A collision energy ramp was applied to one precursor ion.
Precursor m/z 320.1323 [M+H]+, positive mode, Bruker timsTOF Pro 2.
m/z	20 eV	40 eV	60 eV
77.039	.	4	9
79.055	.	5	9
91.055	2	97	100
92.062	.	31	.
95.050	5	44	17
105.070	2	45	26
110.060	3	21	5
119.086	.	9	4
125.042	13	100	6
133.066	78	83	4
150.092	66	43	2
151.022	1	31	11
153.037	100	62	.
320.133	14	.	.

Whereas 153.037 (C8H9OS+) is the most intense fragment under gentle conditions, 91.055 (C7H7+) prevails under harsh ones.
Q: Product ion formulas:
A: 153.037 C8H9OS+; 151.022 C8H7OS+; 150.092 C9H12NO+; 133.066 C9H9O+; 125.042 C7H9S+; 110.060 C6H8NO+; 105.070 C8H9+; 95.050 C6H7O+
Q: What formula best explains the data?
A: C17H21NO3S
Q: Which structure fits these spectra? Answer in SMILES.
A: C#CCNC(=O)C1(S(=O)(=O)c2cc(C)ccc2C)CCCC1
